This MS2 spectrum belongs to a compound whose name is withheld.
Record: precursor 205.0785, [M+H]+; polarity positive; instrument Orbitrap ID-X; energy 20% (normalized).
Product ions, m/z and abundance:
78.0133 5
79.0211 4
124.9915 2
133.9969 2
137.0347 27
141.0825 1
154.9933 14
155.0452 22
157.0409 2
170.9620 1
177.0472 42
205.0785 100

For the [M+H]+ case the neutral comes to 205.0785 - 1.0073 = 204.0712 Da.
Formula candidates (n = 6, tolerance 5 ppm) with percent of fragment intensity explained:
C8H10F2N2O2 +0.9 ppm, 37%
C9H14FO2P -1.6 ppm, 1%
C13H13Cl +3.2 ppm, 0%
C11H12N2S -4.4 ppm, 0%
Best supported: C8H10F2N2O2, mass error +0.9 ppm, RDBE 4.
Here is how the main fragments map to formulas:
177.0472 C6H7F2N2O2+, loss of ethylene (C2H4)
137.0347 C6H5N2O2+, loss of C2H6F2
Bond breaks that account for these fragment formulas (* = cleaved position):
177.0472 *n1nc(C)c(C(=O)O)c1C(F)F
Structure: CCn1nc(C)c(C(=O)O)c1C(F)F (C8H10F2N2O2).
